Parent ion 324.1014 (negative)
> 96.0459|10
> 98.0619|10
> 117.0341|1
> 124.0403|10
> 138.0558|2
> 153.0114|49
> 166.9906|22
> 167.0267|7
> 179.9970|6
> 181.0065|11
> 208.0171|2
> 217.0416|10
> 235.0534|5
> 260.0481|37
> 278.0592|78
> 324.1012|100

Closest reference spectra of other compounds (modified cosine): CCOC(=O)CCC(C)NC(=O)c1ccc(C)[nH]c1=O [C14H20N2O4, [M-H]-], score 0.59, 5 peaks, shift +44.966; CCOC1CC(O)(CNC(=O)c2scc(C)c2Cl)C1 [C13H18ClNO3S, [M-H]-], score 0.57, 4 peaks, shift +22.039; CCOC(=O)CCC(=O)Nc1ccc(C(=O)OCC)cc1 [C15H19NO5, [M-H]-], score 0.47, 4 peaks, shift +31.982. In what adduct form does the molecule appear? [M-H]-. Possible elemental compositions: C16H20ClNO4 (+1.8 ppm), C12H18F3N3O2S (+4.6 ppm), C17H18F3NS (-7.8 ppm), C10H18F2N5O3P (-8.8 ppm), C13H19F3NO3P (+9.9 ppm); 55 CHNOPSFCl formulas within 10 ppm. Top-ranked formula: C16H20ClNO4. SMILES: CCOC1CC(O)(CNC(=O)C2COc3ccc(Cl)cc32)C1. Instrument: Bruker timsTOF Pro 2. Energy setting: 20/40/60 eV combined. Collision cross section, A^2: 179.2.
